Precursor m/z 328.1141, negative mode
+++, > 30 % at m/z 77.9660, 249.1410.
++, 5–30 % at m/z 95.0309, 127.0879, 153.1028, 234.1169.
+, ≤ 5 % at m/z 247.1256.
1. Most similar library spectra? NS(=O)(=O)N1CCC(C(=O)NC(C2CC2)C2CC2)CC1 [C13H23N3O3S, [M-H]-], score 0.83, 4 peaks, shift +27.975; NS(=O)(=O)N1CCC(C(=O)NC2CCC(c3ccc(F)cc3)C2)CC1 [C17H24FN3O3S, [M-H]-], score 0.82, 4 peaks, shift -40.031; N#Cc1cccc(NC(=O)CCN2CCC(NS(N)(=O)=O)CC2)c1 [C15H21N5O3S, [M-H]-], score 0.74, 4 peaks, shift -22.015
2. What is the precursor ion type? [M-H]-
3. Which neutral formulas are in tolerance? C14H20FN3O3S (+1.3 ppm), C8H21FN7O2PS (+4.5 ppm), C11H19ClF3N5O (-5.0 ppm), C15H21FNO4P (+6.5 ppm), C9H18F3N7OS (-9.7 ppm); 52 CHNOPSFCl formulas within 10 ppm
4. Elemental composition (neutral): C14H20FN3O3S
5. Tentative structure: CC(NC(=O)C1CCN(S(N)(=O)=O)CC1)c1cccc(F)c1
6. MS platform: Bruker timsTOF Pro 2
7. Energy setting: 40 eV
8. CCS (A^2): 172.7
